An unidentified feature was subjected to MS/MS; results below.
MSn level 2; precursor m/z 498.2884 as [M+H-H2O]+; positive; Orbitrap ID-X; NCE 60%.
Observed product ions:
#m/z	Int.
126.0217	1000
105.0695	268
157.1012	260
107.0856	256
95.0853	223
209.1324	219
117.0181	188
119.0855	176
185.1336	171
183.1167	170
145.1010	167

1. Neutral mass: 515.2917
2. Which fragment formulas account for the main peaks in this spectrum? 157.1012 C12H13+; 126.0217 C2H8NO3S+; 105.0695 C8H9+
3. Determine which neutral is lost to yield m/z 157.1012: C14H31NO6S
4. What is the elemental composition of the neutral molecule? C26H45NO7S
5. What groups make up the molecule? amide, alcohol, sulfonic acid, steroid-type tetracycle
6. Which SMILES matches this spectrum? CC(CCC(=O)NCCS(=O)(=O)O)C1CCC2C3C(O)CC4CC(O)CCC4(C)C3CC(O)C12C
